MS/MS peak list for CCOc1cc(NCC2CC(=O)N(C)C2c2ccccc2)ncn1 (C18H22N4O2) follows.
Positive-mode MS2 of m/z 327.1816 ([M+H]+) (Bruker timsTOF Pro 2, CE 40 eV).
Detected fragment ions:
ms2 <- data.frame(moz = c(82.0291, 85.0762, 91.0549, 112.0515, 117.0707, 120.0820, 124.0513, 129.0707, 131.0861, 138.0310, 145.0658, 152.0827, 157.0657, 170.0971, 176.1073, 188.1075, 226.0863, 240.1133, 255.1127, 268.1074),
  I = c(11, 4, 34, 5, 8, 9, 100, 12, 31, 4, 3, 38, 4, 4, 16, 10, 5, 3, 18, 5))
